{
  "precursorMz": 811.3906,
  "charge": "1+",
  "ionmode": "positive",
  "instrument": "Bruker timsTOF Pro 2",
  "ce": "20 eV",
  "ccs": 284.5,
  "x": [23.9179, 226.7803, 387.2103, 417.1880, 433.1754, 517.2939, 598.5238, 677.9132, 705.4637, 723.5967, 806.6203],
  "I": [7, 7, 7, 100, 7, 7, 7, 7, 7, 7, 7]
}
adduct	[2M+Na]+
formula	C22H26N4O3
